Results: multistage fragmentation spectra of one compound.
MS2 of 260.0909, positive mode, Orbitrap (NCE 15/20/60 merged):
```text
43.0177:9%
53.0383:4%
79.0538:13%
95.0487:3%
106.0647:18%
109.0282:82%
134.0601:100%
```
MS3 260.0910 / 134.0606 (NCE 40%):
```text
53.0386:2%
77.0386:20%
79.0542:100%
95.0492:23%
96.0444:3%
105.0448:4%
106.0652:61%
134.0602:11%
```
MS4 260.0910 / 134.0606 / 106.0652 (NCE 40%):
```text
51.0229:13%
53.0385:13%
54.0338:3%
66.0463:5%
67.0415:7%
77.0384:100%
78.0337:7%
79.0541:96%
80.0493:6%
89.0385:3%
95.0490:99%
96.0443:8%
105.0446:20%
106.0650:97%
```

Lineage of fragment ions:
C14H14NO4+, minus C6H6O3 gives C8H8NO+, minus CO gives C7H8N+
Q: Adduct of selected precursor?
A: [M+H]+
Q: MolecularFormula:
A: C14H13NO4
Q: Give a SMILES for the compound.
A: Cc1cccc(C(=O)O)c1NC(=O)c1ccoc1C
